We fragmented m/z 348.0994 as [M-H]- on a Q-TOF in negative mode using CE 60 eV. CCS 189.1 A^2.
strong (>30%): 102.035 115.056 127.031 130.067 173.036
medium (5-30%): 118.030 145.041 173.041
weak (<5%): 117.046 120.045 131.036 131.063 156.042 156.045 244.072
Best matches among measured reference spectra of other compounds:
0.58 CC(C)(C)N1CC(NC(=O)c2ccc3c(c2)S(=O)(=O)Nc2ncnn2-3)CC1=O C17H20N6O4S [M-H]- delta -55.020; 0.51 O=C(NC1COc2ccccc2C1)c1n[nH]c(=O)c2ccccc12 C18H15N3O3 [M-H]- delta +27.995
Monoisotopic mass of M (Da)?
349.1063
Q: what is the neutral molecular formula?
C19H15N3O4
Groups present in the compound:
carboxylic acid; amide; benzene ring
Suggested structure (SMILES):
O=C(NC1(C(=O)O)Cc2ccccc2C1)c1n[nH]c(=O)c2ccccc12
Identify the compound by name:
2-(4-oxo-3,4-dihydrophthalazine-1-amido)-2,3-dihydro-1H-indene-2-carboxylic acid
